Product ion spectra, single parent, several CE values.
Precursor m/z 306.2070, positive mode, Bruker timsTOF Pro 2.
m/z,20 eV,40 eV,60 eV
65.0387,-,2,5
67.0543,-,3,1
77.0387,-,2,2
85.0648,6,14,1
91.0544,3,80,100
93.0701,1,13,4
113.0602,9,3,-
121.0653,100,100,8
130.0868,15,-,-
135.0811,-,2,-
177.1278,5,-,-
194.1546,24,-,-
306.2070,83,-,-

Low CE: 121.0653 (C8H9O+) most intense. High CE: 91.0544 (C7H7+) most intense.
adduct: [M+H]+
formula: C18H27NO3
smiles: COc1ccccc1CC(NC(=O)C1CCOCC1)C(C)C
name: N-[1-(2-methoxyphenyl)-3-methylbutan-2-yl]oxane-4-carboxamide
